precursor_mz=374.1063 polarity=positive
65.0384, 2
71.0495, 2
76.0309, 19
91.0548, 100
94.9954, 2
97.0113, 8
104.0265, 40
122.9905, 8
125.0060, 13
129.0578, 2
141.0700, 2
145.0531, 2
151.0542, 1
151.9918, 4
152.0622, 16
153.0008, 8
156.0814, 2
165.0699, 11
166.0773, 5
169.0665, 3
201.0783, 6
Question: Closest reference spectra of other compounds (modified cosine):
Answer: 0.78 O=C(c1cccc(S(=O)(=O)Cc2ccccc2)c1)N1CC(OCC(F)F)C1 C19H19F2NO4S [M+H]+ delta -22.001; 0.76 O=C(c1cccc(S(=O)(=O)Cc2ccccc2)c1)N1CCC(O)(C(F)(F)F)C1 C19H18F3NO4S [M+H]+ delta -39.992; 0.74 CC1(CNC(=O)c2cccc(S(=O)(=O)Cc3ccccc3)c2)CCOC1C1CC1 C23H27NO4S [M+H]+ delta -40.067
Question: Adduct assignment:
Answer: [M+H]+
Question: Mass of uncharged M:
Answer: 373.0984
Question: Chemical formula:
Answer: C19H19NO5S
Question: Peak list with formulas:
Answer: 104.0265 C7H4O+, 91.0548 C7H7+, 76.0309 C6H4+
Question: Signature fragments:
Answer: 91.0548 = benzyl/tropylium
Question: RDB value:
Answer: 11
Question: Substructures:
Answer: carboxylic acid, amide, sulfone, benzene ring
Question: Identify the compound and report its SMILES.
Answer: O=C(NC1CC(C(=O)O)C1)c1cccc(S(=O)(=O)Cc2ccccc2)c1
Question: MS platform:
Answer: Bruker timsTOF Pro 2
Question: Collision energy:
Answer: 60 eV
Question: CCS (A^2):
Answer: 186.0
